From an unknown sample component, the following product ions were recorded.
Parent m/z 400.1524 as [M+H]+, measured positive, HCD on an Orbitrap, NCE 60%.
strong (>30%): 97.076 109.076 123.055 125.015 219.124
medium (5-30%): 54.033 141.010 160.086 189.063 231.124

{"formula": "C20H22ClN5O2", "smiles": "Cc1cc(C)n(-c2nc(C)c(C)c(=O)n2CC(=O)NCc2ccccc2Cl)n1"}
